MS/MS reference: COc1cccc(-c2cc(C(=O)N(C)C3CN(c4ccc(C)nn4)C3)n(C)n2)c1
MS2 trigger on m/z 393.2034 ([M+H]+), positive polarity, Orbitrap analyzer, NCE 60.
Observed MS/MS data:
faint (below 5%):
95.060 [C5H7N2+] / 187.086 [C11H11N2O+] / 228.113 [C13H14N3O+] / 133.063 [C7H7N3+] / 213.090 / 94.065 / 120.068 [C7H8N2+] / 201.102
moderate (5-30%):
215.082 [C12H11N2O2+] / 146.060 / 121.076 [C7H9N2+] / 122.071 [C6H8N3+] / 93.044 [C5H5N2+] / 80.049 [C5H6N+] / 107.060 [C6H7N2+]
intense (above 30% of base peak):
148.087 [C8H10N3+]
